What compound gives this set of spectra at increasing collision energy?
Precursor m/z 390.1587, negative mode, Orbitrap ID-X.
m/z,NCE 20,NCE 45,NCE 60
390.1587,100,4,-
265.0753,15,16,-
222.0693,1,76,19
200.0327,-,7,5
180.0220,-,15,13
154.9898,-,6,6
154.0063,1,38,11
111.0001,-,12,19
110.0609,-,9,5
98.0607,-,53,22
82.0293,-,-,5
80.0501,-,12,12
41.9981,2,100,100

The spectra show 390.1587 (C20H25ClN3O3-) as the strongest signal at low energy, with 41.9981 (CNO-) taking its place at high energy.
Precursor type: [M-H]-
Major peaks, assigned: 265.0753 C13H14ClN2O2-, 222.0693 C12H13ClNO-, 180.0220 C9H7ClNO-, 154.0063 C7H5ClNO-, 111.0001 C6H4Cl-, 98.0607 C5H8NO-, 80.0501 C5H6N-, 41.9981 CNO-
Identify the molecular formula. C20H26ClN3O3
Structure, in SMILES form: CC(C)N1CC(NC(=O)C2CCCN(C(=O)c3ccc(Cl)cc3)C2)CC1=O
